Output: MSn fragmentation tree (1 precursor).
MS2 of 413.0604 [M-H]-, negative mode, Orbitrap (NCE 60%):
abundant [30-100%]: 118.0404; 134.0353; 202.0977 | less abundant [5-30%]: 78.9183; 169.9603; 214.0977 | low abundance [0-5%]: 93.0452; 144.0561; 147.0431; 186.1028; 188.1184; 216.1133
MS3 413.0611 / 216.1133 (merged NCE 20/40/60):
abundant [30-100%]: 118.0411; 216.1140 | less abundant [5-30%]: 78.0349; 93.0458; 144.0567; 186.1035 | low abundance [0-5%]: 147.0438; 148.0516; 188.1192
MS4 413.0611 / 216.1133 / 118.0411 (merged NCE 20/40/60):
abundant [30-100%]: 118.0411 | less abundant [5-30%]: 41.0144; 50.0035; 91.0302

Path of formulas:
C19H18BrN4O2-, minus C7H4BrNO gives C12H14N3O-, minus C6H10O gives C6H4N3-
Formula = C19H19BrN4O2
Smiles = O=C(Cn1c(=O)n(C2CCCC2)c2ncccc21)Nc1ccc(Br)cc1
Name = N-(4-BROMOPHENYL)-2-{3-CYCLOPENTYL-2-OXO-1H,2H,3H-IMIDAZO[4,5-B]PYRIDIN-1-YL}ACETAMIDE
